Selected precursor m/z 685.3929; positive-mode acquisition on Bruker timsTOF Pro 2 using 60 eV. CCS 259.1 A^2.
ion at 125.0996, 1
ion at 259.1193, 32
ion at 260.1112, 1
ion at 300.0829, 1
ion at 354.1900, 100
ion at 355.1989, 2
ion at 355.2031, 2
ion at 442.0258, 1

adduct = [2M+Na]+
formula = C17H25N5O2
fragments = 354.1900 C17H25N5NaO2+, 259.1193 C13H15N4O2+
smiles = Cc1ccc(C(=O)NC2CCCCC2Cc2n[nH]c(=O)n2C)n1C
